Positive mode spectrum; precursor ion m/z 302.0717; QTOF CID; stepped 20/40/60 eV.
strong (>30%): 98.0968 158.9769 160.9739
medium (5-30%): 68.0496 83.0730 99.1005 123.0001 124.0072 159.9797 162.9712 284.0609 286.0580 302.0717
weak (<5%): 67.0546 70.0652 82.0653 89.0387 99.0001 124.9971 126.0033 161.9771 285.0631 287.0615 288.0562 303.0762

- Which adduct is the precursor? [M+H]+
- Based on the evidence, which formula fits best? C14H17Cl2NO2
- Predicted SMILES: CN(CC(O)C1CC1)C(=O)Cc1ccc(Cl)c(Cl)c1
